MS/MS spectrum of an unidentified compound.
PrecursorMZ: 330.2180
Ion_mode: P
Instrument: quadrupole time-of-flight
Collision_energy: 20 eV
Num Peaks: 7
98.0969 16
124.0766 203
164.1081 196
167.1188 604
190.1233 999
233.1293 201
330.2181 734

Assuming [M+H]+, what neutral mass results? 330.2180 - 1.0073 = 329.2107 Da.
10 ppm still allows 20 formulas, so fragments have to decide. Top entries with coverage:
C19H27N3O2 +1.2 ppm, 100%
C14H28ClN7 +3.8 ppm, 64%
C12H24FN9O +5.9 ppm, 100%
Equal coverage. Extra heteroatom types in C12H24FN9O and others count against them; C19H27N3O2 stands (+1.2 ppm, RDBE 8).
Fragment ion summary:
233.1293 C13H17N2O2+, loss of C6H11N
190.1233 C12H16NO+, loss of C7H12N2O
167.1188 C9H15N2O+, loss of C10H13NO
164.1081 C10H14NO+, loss of C9H14N2O
124.0766 C7H10NO+, loss of C12H18N2O
Everything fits C12CCCN(C(=O)NC(C)c3ccccc3N3CCOCC3)C1C2, a C19H27N3O2 molecule.
